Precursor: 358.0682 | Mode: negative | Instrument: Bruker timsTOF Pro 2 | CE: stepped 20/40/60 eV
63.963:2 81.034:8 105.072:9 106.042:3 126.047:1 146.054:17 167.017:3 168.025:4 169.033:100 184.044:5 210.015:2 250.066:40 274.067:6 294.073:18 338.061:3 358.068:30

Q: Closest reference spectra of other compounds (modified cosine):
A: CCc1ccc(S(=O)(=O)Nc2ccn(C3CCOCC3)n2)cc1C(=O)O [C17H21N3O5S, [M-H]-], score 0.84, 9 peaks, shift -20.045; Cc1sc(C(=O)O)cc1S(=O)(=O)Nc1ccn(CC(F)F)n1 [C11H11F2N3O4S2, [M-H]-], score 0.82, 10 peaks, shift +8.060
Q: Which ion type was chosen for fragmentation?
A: [M-H]-
Q: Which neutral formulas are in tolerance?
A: C14H15F2N3O4S (+1.0 ppm), C12H17F4N3OS2 (+1.6 ppm), C9H19ClN5O6P (-1.9 ppm), C14H16ClF2N5S (-7.9 ppm), C12H19ClFNO8 (-7.9 ppm); 118 CHNOPSFCl formulas within 10 ppm
Q: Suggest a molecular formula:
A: C14H15F2N3O4S
Q: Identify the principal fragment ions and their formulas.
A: 250.066 C11H12N3O2S-; 184.044 C8H10NO2S-; 169.033 C8H9O2S-; 167.017 C8H7O2S-; 146.054 C5H6F2N3-
Q: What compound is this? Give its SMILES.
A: CCc1ccc(S(=O)(=O)Nc2ccn(CC(F)F)n2)cc1C(=O)O
